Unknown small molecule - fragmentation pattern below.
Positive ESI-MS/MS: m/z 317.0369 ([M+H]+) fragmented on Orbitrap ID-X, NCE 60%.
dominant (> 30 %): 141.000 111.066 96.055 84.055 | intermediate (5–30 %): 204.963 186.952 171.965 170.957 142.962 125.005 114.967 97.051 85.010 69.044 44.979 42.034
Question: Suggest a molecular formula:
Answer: C10H12N4O4S2
Question: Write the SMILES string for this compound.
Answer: Cc1csc(C(=O)O)c1S(=O)(=O)NCc1nncn1C
